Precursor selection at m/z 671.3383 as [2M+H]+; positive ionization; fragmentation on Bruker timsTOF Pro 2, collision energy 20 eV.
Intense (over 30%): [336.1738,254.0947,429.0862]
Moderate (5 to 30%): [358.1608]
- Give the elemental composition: C17H25N3O2S
- Translate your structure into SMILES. CN(C1CCCCC1)S(=O)(=O)NCCc1c[nH]c2ccccc12
